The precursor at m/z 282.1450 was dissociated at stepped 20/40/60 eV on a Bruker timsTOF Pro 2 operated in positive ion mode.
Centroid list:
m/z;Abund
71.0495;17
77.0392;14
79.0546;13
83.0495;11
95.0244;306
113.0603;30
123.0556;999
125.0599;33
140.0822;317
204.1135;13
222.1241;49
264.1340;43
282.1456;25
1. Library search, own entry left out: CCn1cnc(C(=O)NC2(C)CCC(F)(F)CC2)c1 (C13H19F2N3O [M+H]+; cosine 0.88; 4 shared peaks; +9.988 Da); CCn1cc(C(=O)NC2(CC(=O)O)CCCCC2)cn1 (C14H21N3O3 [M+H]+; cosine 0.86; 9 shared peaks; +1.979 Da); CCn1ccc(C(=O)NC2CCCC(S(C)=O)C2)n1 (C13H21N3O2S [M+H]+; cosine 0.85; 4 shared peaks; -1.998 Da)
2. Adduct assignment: [M+H]+
3. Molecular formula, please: C13H19N3O4
4. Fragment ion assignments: 264.1340 C13H18N3O3+, 222.1241 C11H16N3O2+, 140.0822 C6H10N3O+, 123.0556 C6H7N2O+, 95.0244 C4H3N2O+
5. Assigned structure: CCn1ccc(C(=O)NC2(CC(=O)O)CCOCC2)n1
